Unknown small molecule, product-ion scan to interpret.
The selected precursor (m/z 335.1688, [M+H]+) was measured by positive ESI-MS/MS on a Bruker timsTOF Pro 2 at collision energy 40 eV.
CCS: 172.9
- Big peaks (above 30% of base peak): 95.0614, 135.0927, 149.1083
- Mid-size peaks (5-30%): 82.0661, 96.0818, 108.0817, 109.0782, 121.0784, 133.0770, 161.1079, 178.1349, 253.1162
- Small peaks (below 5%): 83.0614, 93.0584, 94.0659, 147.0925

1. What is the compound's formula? C17H20F2N4O
2. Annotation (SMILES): Cn1nccc1C1CCCCN1CC(=O)Nc1c(F)cccc1F
